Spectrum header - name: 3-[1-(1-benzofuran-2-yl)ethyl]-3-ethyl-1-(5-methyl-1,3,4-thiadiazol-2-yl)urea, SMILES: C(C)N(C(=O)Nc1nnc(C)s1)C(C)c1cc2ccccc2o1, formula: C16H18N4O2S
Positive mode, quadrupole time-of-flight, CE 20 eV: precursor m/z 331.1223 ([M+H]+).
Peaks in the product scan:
(72.081, 0.045),(116.028, 0.488),(142.008, 0.401),(145.065, 0.793),(187.065, 0.180),(260.085, 0.064),(331.123, 1.000)
